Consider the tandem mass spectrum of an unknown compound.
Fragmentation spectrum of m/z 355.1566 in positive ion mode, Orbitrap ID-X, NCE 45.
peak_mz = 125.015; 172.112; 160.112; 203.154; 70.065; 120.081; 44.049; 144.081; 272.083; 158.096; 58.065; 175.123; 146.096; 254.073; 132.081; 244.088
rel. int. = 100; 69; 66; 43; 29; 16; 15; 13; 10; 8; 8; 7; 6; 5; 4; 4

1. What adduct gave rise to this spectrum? [M+H]+
2. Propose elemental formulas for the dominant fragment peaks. 172.112 C12H14N+; 160.112 C11H14N+; 125.015 C7H6Cl+
3. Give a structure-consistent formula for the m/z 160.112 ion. C11H14N+
4. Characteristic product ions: 125.015 = chlorobenzyl
5. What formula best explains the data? C21H23ClN2O
6. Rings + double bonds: 11
7. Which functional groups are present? amide; tertiary amine; benzene ring; piperidine; aryl chloride
8. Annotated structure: Cc1ccc2c(c1)C1CN(C)CCC1N2C(=O)Cc1ccc(Cl)cc1
